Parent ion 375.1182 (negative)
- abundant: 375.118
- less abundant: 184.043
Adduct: [M-H]-
Neutral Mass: 376.1257
Formula: C19H21FN2O3S
Fragments: 184.043 C8H10NO2S-
Smiles: Cc1ccc(S(=O)(=O)NCC2CC(=O)N(c3ccc(F)cc3)C2)cc1C
Instrument: Orbitrap ID-X
Collision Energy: NCE 20
